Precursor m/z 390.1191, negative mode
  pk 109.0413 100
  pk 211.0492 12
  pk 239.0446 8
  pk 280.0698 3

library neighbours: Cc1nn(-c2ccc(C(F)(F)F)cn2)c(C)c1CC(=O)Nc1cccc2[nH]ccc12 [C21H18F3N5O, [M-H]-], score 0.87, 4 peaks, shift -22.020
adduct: [M-H]-
neutral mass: 391.1256
candidate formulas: C14H28Cl2FN3O2S (+0.1 ppm), C18H16F3N5O2 (+2.0 ppm), C12H27ClN3O7P (-2.9 ppm), C15H20F3N5O2S (-6.7 ppm), C12H21F4N5O3S (-9.6 ppm); 126 CHNOPSFCl formulas within 10 ppm
formula: C18H16F3N5O2
fragments: 280.0698 C13H9F3N3O-; 211.0492 C10H6F3N2-; 109.0413 C5H5N2O-
smiles: Cc1nn(-c2ccc(C(F)(F)F)cn2)c(C)c1CC(=O)Nc1ncccc1O
instrument: Bruker timsTOF Pro 2
collision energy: 40 eV
ccs: 194.4
